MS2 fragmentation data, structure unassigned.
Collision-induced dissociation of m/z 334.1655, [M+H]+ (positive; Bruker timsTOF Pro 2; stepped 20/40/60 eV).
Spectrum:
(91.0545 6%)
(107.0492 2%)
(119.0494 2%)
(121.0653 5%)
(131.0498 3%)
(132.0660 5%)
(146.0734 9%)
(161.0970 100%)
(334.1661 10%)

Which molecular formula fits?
C18H23NO5
Tentative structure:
COc1ccc2c(c1)CCCC2CC(=O)N1CCOC(C(=O)O)C1
